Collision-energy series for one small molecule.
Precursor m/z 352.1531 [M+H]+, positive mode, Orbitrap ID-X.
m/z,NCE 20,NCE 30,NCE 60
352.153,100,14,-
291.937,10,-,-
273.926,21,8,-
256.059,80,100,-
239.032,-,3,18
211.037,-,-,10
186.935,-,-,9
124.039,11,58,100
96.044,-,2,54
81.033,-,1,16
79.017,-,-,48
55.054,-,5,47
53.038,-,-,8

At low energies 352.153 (C16H22F4NO3+) dominates the spectrum; 124.039 (C6H6NO2+) does so at high energies.
Propose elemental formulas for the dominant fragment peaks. 256.059 C9H10F4NO3+; 211.037 C8H7F4O2+; 124.039 C6H6NO2+; 96.044 C5H6NO+; 81.033 C5H5O+; 79.017 C5H3O+; 55.054 C4H7+. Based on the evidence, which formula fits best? C16H21F4NO3. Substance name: N-cycloheptyl-5-[(2,2,3,3-tetrafluoropropoxy)methyl]-2-furamide. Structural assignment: O=C(NC1CCCCCC1)c1ccc(COCC(F)(F)C(F)F)o1.
